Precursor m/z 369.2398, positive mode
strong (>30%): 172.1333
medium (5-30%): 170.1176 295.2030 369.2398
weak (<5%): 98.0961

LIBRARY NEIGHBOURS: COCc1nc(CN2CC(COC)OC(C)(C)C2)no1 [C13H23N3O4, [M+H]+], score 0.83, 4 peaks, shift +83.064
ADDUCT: [M+H]+
FORMULA: C19H32N2O5
FRAGMENTS: 295.2030 C16H27N2O3+, 172.1333 C9H18NO2+, 170.1176 C9H16NO2+
CLASS: Organic acids and derivatives > Carboxylic acids and derivatives > Amino acids, peptides, and analogues
SMILES: O=C(C(C)NC(CCC)C(=O)OCC)N1C(C(=O)O)CC2CCCCC21
NAME: Perindopril
INSTRUMENT: Orbitrap ID-X
COLLISION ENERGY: NCE 20%
